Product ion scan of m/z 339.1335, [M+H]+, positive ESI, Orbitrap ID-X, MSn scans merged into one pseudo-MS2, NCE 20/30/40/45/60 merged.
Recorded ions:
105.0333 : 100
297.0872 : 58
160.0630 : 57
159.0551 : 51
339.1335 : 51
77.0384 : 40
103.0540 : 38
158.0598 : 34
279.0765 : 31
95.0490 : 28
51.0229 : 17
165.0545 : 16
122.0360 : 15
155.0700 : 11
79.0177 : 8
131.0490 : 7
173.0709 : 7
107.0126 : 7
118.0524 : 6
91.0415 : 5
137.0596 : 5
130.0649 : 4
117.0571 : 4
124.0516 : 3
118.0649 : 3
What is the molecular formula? C19H18N2O4. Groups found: ester, benzene ring. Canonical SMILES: n1nc(COc2ccc(C(=O)OCCC)cc2)oc1-c1ccccc1.
